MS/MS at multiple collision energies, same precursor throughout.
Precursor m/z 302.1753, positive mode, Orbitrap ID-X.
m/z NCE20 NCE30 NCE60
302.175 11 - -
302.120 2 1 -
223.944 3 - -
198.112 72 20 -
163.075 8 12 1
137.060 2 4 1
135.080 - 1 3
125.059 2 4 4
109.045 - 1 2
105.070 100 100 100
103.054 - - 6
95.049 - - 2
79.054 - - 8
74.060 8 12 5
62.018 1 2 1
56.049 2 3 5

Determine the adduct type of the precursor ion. [M+H]+. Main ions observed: 198.112 C10H16NO3+; 163.075 C10H11O2+; 105.070 C8H9+; 74.060 C3H8NO+. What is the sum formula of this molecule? C18H23NO3. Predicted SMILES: COc1cccc(OCC(O)CNC(C)c2ccccc2)c1.
